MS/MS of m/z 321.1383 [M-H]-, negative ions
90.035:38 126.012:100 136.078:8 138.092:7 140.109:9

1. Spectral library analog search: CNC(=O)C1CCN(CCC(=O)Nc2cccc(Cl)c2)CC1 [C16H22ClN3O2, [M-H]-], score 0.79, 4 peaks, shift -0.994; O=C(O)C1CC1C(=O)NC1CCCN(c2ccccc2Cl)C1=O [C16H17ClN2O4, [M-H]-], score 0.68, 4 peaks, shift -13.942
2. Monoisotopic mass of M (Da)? 322.1448
3. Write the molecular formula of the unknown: C17H23ClN2O2
4. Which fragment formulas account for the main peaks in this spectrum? 140.109 C8H14NO-, 126.012 C6H5ClN-, 90.035 C6H4N-
5. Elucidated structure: O=C(CCN1CCCCC1C1(O)CC1)Nc1ccccc1Cl
6. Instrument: Bruker timsTOF Pro 2
7. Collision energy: 40 eV
8. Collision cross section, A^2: 178.5
